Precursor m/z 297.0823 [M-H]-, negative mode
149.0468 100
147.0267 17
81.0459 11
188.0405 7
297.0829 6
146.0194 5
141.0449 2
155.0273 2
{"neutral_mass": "298.0888", "formula": "C15H14N4OS", "fragments": "188.0405 C10H8N2S-, 81.0459 C4H5N2-", "smiles": "c1sc(NC(=O)c2ccnn2C)nc1Cc1ccccc1", "name": "N-(4-benzyl-1,3-thiazol-2-yl)-1-methyl-1H-pyrazole-5-carboxamide", "instrument": "Bruker timsTOF Pro 2", "collision_energy": "40 eV", "ccs": "174.8"}
